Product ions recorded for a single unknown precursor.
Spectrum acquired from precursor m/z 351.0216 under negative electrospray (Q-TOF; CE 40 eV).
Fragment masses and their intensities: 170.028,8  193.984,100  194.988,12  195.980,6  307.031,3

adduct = [M-H]-
formula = C15H13ClN2O4S
name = 4-[2-(3-chlorophenyl)-1,3-thiazole-4-carbonyl]morpholine-3-carboxylic acid
smiles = s1cc(C(=O)N2CCOCC2C(=O)O)nc1-c1cccc(Cl)c1
